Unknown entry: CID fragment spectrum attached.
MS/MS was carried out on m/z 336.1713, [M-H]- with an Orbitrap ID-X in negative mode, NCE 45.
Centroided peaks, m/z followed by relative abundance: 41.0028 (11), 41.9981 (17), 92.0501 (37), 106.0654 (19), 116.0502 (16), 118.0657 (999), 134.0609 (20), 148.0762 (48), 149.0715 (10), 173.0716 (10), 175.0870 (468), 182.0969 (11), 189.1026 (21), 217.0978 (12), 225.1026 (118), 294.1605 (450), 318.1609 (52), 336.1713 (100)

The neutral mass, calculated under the [M-H]- assumption, is 336.1713 + 1.0073 = 337.1786 Da.
Filtering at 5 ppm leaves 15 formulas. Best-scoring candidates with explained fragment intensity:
C20H23N3O2 -1.3 ppm, 98%
C13H20FN9O +3.2 ppm, 97%
C17H24FN3O3 -4.7 ppm, 95%
Preferred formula C20H23N3O2 -- -1.3 ppm, RDBE 11, strongest fragment support.
Subformula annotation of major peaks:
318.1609 C20H20N3O-, loss of water (H2O)
294.1605 C18H20N3O-, loss of ketene (C2H2O)
225.1026 C14H13N2O-, loss of C6H9NO
175.0870 C10H11N2O-, loss of C10H11NO
148.0762 C9H10NO-, loss of C11H12N2O
118.0657 C8H8N-, loss of C12H14N2O2
92.0501 C6H6N-, loss of C14H16N2O2
The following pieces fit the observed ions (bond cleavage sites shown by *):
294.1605 *Nc1cc(C(=O)N2CCN(c3ccccc3)CC2)ccc1C
148.0762 *c1ccc(C)c(NC(C)=O)c1
92.0501 *N(*)c1ccccc1
Solution: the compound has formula C20H23N3O2 and SMILES c1cccc(N2CCN(C(=O)c3ccc(C)c(NC(C)=O)c3)CC2)c1.
